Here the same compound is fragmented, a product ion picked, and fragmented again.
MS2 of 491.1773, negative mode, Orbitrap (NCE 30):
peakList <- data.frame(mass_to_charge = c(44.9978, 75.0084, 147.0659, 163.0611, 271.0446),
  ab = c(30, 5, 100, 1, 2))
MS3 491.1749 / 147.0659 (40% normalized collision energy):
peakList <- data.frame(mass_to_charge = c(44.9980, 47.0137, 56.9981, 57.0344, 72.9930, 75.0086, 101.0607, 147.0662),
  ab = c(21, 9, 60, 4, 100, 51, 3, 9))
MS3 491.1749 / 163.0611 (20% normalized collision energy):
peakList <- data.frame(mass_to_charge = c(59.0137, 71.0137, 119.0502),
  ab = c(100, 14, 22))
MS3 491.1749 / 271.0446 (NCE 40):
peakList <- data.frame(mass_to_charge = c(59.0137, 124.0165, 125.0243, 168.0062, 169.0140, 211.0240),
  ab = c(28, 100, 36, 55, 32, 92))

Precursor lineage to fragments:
C21H31O13-, minus C15H20O9 gives C6H11O4-
C21H31O13-, minus C15H20O8 gives C6H11O5-
{"adduct": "[M+HCOO]-", "formula": "C20H30O11", "class": "Benzene and substituted derivatives", "smiles": "CCC(C)(O)C(O)C(=O)OCc1ccc(OC2OC(CO)C(O)C(O)C2O)c(OC)c1"}
